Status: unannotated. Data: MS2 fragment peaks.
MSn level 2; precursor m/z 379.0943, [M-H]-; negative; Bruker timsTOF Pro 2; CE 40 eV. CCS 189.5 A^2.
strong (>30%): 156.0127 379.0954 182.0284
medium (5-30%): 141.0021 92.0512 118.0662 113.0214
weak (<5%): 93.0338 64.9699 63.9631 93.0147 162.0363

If [M-H]- is correct, the neutral compound is 379.0943 + 1.0073 = 380.1016 Da.
Taking C18H18F2N2O3S from the 163 candidates at 10 ppm (+2.5 ppm error, RDBE 10).
Breaking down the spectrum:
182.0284 C8H8NO2S-, loss of C10H9F2NO
156.0127 C6H6NO2S-, loss of C12H11F2NO
141.0021 C6H5O2S-, loss of C12H12F2N2O
113.0214 C6H3F2-, loss of C12H14N2O3S
The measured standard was N-[1-(2,4-difluorobenzoyl)piperidin-4-yl]benzenesulfonamide (C18H18F2N2O3S), SMILES O=C(c1ccc(F)cc1F)N1CCC(NS(=O)(=O)c2ccccc2)CC1.
